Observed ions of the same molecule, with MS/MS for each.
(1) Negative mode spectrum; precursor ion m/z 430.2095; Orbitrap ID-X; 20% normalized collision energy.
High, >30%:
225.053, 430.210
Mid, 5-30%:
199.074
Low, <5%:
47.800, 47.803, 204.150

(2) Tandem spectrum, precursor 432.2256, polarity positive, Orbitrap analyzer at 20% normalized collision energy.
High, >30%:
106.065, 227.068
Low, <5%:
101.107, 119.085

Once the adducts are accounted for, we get 431.2168 from 430.2095 as [M-H]-; 431.2183 from 432.2256 as [M+H]+.
1. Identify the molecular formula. C22H25N9O
2. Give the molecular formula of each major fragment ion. from the [M-H]- precursor, 225.053 C10H5N6O-; 199.074 C9H7N6-
3. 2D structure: CN1CCN(Cc2ccc(NC(=O)c3[nH]ncc3Nc3ncnc4[nH]ccc34)cc2)CC1
